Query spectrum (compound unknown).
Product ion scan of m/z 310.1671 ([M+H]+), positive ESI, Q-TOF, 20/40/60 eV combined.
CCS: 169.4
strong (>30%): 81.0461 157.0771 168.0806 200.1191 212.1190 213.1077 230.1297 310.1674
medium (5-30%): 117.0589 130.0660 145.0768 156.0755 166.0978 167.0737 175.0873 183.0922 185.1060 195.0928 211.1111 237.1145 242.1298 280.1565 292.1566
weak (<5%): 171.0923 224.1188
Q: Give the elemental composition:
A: C17H19N5O
Q: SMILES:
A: c1ccc(-n2nccc2C2OCCC2NCc2ncc[nH]2)cc1
